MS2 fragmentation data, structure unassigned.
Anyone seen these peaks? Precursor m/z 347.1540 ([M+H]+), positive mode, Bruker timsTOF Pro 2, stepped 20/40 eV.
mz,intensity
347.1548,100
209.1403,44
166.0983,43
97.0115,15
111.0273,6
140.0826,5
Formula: C17H22N4O2S
Smiles: COc1cc(C)nc(N2CCN(C(=O)CCc3ccsc3)CC2)n1
